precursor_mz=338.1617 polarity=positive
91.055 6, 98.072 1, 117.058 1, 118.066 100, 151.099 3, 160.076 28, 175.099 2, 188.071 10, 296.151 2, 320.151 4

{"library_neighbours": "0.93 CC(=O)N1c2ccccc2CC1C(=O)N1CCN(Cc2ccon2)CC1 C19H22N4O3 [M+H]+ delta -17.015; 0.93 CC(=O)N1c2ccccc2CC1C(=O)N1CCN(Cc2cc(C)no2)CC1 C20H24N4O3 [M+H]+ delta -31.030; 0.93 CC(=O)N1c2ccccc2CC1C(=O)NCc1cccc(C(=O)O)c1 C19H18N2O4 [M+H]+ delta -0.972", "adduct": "[M+H]+", "neutral_mass": "337.1539", "formula": "C18H19N5O2", "diagnostic_ions": "91.055 = benzyl/tropylium", "smiles": "CC(=O)N1c2ccccc2CC1C(=O)Nc1cc(C)n(CCC#N)n1", "name": "(2S)-1-acetyl-N-[1-(2-cyanoethyl)-5-methyl-1H-pyrazol-3-yl]-2,3-dihydro-1H-indole-2-carboxamide", "instrument": "Bruker timsTOF Pro 2", "collision_energy": "20/40/60 eV combined", "ccs": "184.5"}
